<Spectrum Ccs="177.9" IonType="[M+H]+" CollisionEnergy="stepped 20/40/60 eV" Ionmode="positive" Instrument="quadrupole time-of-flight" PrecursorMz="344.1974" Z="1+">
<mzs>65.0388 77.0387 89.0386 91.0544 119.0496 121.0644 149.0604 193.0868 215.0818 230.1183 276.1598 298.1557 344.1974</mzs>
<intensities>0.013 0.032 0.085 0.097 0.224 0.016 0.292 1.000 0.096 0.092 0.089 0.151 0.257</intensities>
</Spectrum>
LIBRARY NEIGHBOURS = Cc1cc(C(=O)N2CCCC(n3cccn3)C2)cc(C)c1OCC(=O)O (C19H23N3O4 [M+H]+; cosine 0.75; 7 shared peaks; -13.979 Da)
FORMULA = C19H25N3O3
NEUTRAL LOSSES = C2H6O (ethanol) to 298.1557
RDBE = 9
SMILES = CCOCc1cc(C(=O)N2CCCC(n3ccnc3)C2)ccc1OC
